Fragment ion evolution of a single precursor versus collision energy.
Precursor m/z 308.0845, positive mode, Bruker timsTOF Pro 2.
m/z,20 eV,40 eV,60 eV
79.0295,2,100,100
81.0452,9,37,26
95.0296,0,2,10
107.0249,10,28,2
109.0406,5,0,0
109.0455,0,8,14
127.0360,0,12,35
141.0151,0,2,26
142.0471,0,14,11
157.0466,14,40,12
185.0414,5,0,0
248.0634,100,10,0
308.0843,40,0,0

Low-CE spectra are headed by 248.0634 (C12H8F2N3O+); high-CE spectra are headed by 79.0295 (C4H3N2+).
- which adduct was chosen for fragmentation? [M+H]+
- Fragment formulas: 248.0634 C12H8F2N3O+, 157.0466 C8H7F2O+, 142.0471 C7H6F2N+, 141.0151 C7H3F2O+, 127.0360 C7H5F2+, 81.0452 C4H5N2+, 79.0295 C4H3N2+
- Which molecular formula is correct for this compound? C14H11F2N3O3
- Which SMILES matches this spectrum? COC(=O)C(NC(=O)c1cnccn1)c1cc(F)ccc1F
